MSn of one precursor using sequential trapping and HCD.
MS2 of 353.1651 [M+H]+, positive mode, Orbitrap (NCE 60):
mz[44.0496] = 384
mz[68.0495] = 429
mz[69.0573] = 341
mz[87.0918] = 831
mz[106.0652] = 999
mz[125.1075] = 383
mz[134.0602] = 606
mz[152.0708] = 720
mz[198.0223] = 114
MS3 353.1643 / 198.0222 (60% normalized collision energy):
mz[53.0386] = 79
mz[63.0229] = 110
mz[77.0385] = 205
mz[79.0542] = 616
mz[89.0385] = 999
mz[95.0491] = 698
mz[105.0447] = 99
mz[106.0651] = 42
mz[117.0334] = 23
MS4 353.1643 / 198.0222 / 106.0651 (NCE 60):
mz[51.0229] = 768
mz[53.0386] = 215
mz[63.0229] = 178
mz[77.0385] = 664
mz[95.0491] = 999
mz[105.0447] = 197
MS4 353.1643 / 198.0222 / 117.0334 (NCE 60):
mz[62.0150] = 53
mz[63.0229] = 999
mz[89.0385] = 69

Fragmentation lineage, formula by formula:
C16H25N4O3S+, minus C8H17N3 gives C8H8NO3S+, minus CO3S gives C7H8N+
C16H25N4O3S+, minus C8H17N3 gives C8H8NO3S+, minus H3NO2S gives C8H5O+
Question: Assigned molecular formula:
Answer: C16H24N4O3S
Question: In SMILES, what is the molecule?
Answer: c1cc(S(=O)(=O)N2CCC(N3CCNCC3)C2)cc(C(N)=O)c1C
